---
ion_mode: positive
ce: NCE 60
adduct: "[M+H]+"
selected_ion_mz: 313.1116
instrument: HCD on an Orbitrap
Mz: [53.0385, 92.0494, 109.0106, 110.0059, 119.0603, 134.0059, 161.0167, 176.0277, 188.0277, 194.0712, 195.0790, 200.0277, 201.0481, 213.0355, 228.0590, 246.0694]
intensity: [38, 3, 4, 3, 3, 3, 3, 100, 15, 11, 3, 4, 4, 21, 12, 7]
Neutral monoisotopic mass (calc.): 312.1045
Composition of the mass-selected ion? C16H17N4OS+
For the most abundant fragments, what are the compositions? 228.0590 C12H10N3S+; 213.0355 C11H7N3S+; 200.0277 C10H6N3S+
What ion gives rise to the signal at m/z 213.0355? C11H7N3S+
Lost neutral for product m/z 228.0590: C4H7NO
State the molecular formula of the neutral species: C16H16N4OS
Hydrogen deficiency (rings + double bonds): 11
Which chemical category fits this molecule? Organoheterocyclic compounds > Pyrazolopyrimidines > Pyrazolo1,5-apyrimidines
Anyone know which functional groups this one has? amide; thiophene; pyrazole; pyrimidine
Give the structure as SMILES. CCc1cc(C(=O)NC2CC2)nc2cc(-c3ccsc3)nn12
Known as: N-CYCLOPROPYL-7-ETHYL-2-(THIOPHEN-3-YL)PYRAZOLO[1,5-A]PYRIMIDINE-5-CARBOXAMIDE
